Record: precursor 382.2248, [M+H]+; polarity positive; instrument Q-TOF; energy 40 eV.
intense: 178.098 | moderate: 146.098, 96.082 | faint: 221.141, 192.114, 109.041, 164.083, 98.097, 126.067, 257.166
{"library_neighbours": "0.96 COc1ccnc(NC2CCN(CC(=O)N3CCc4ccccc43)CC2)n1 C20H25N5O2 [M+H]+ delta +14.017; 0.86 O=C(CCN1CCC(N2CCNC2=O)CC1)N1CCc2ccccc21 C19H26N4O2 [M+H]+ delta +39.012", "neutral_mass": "381.2165", "candidate_formulas": "C21H27N5O2 (+2.8 ppm), C17H32FNO7 (+3.3 ppm), C18H31N5O2S (-6.1 ppm), C16H27F4N5O (+6.2 ppm); 36 CHNOPSFCl formulas within 10 ppm", "formula": "C21H27N5O2", "smiles": "c1(NC2CCN(CC(=O)N3c4ccccc4CC3C)CC2)nccc(OC)n1"}
